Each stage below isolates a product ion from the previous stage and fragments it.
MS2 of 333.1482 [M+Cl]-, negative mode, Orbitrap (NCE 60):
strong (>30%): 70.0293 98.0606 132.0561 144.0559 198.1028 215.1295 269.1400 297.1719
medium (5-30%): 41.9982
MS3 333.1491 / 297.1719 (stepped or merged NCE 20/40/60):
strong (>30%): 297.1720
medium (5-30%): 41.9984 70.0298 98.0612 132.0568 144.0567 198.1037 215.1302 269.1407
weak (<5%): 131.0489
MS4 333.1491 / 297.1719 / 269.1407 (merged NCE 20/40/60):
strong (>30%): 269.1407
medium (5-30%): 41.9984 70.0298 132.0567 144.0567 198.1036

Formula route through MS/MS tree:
C17H22ClN4O-, minus ClH gives C17H21N4O-, minus C2H4 gives C15H17N4O-
Suggest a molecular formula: C17H22N4O
Molecular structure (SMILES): n1c(N2CCC(NC(=O)C3CCC3)CC2)[nH]c2ccccc12
